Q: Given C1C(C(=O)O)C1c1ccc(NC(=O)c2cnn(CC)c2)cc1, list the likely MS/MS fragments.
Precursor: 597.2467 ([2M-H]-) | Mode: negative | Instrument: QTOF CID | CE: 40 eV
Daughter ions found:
254.131:198[C15H16N3O-] 298.120:999[C16H16N3O3-]
Ion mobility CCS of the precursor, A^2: 241.2
